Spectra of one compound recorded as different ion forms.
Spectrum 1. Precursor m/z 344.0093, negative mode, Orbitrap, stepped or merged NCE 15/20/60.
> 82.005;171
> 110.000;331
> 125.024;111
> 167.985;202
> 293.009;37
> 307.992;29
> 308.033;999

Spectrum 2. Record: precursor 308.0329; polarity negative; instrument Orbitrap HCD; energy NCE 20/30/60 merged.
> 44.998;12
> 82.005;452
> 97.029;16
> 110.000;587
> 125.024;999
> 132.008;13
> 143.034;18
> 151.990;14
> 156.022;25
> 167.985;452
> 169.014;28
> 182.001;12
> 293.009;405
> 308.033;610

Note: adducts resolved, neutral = 309.0399 from 344.0093 as [M+Cl]-, 309.0402 from 308.0329 as [M-H]-.
formula: C14H12ClNO5
fragments: from the [M-H]- precursor, 293.009 C13H8ClNO5-; 167.985 C7H3ClNO2-; 125.024 C6H5O3-
smiles: COc1ccc(NC(=O)c2cc(=O)c(OC)co2)cc1Cl
